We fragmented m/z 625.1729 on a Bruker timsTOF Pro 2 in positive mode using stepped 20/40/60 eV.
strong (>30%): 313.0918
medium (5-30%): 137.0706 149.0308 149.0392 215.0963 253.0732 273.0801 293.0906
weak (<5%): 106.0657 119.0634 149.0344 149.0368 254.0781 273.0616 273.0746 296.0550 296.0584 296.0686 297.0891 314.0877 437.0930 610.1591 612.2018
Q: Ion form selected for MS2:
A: [2M+H]+
Q: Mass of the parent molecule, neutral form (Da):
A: 312.0834
Q: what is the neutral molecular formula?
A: C13H11F3N4O2
Q: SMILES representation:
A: NC(=O)c1ccc(NC(=O)Cn2ccc(C(F)(F)F)n2)cc1
